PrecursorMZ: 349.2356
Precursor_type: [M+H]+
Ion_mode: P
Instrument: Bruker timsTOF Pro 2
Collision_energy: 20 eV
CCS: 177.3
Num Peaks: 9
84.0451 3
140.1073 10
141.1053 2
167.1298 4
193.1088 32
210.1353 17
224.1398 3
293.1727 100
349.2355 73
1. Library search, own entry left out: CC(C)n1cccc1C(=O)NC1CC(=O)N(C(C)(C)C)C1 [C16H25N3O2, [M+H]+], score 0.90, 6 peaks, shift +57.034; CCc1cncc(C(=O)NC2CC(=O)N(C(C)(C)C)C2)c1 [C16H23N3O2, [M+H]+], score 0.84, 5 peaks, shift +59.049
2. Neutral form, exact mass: 348.2274
3. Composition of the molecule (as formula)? C17H28N6O2
4. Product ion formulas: 293.1727 C13H21N6O2+; 210.1353 C9H16N5O+; 193.1088 C9H13N4O+; 167.1298 C8H15N4+; 140.1073 C8H14NO+
5. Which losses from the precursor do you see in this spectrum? C4H8 (butene) to 293.1727
6. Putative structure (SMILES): CC(C)(C)N1CC(NC(=O)N2CCC(Cn3cncn3)CC2)CC1=O
